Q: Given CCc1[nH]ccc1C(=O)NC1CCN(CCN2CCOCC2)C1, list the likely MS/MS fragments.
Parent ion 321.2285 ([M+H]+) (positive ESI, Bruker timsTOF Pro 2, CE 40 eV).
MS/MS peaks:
Peak m/z	Relative	ion
234.1608	15	C13H20N3O+
200.1765	2	C10H22N3O+
122.0606	100	C7H8NO+
114.0919	64	C6H12NO+
113.1079	7	C6H13N2+
107.0370	3
96.0813	11	C6H10N+
94.0657	6	C6H8N+
70.0661	3	C4H8N+
